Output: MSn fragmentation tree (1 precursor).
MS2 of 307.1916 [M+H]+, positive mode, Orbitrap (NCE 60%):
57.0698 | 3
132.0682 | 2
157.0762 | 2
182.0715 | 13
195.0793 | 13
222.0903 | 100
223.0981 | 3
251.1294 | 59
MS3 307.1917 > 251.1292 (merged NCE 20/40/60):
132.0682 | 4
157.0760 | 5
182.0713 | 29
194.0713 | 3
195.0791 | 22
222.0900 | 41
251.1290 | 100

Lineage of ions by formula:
C19H23N4+ -(C4H8)-> C15H15N4+
What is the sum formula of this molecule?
C19H22N4
Inferred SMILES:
CCCc1cc(NC(C)CC)n2c(nc3ccccc32)c1C#N
